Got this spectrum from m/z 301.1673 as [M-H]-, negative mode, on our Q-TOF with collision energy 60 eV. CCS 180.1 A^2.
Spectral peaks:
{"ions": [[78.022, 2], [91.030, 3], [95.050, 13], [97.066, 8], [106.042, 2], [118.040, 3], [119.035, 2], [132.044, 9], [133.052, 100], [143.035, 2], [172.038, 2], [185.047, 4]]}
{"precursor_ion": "C16H21N4O2-", "formula": "C16H22N4O2", "rdbe": "8", "groups": "amide, pyridine", "smiles": "CCC(OC1CCCCC1)C(=O)Nc1ccc2nncn2c1"}
